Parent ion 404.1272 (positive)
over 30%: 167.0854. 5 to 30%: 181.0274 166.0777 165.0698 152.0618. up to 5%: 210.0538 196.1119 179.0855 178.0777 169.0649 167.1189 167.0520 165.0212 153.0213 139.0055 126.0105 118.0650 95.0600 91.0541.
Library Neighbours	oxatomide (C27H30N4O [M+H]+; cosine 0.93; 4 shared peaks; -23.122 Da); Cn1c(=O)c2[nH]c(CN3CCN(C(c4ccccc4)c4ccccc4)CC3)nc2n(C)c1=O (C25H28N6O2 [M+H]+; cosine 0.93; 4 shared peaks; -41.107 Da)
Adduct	[M+H]+
Candidate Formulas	C22H18ClN5O (-0.2 ppm), C17H15F2N7O3 (-1.3 ppm), C12H18FN9O4S (+3.2 ppm); 81 CHNOPSFCl formulas within 5 ppm
Formula	C22H18ClN5O
Smiles	O=C(NCc1nnnn1-c1ccc(Cl)cc1)C(c1ccccc1)c1ccccc1
Instrument	Orbitrap ID-X
Collision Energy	60% (normalized)
